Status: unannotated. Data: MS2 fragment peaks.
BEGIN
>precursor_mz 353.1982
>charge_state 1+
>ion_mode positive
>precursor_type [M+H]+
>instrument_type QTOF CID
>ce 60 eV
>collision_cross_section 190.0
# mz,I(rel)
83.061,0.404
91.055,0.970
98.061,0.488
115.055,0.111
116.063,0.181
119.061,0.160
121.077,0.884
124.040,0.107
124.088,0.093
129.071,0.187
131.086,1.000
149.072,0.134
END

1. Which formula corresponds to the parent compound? C20H24N4O2
2. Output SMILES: CN1C(=O)CC(C(=O)NC2(C)Cc3ccccc3C2)C1c1nccn1C
